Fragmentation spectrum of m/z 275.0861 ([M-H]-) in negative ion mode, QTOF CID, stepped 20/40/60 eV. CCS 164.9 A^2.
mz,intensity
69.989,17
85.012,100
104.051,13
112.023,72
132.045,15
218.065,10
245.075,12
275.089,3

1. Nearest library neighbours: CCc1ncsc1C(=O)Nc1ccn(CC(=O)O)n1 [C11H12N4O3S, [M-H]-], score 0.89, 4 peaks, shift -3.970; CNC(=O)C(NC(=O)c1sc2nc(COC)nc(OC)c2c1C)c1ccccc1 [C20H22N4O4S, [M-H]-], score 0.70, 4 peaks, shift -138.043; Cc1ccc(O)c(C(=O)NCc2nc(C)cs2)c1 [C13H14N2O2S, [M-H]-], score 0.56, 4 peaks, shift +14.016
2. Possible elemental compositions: C14H16N2O2S (+0.5 ppm), C8H19Cl2FN4O (+5.0 ppm), C19H13FO (-6.0 ppm), C16H17ClO2 (+6.0 ppm), C12H15F3N2S (+9.3 ppm); 35 CHNOPSFCl formulas within 10 ppm
3. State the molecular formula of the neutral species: C14H16N2O2S
4. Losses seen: CH2O (formaldehyde) to 245.075
5. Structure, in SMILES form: CCc1ncsc1C(=O)NC(CO)c1ccccc1
6. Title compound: 4-ethyl-N-(2-hydroxy-1-phenylethyl)-1,3-thiazole-5-carboxamide
